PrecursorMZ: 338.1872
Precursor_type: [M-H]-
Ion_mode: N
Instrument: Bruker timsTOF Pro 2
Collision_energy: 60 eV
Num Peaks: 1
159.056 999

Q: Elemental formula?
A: C20H25N3O2
Q: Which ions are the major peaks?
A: 159.056 C9H7N2O-
Q: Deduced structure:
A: O=C(CCCc1nc2ccccc2c(=O)[nH]1)N1CCC(CC2CC2)C1
